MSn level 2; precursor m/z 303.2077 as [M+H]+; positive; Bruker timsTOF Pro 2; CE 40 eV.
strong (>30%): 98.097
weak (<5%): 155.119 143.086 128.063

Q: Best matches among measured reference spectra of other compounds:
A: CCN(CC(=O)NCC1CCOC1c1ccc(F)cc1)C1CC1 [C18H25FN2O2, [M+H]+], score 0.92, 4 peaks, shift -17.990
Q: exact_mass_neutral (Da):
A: 302.1994
Q: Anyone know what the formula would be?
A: C18H26N2O2
Q: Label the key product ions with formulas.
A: 98.097 C6H12N+
Q: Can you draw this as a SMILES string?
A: CC1CCCN1CC(=O)NCC1CCOC1c1ccccc1
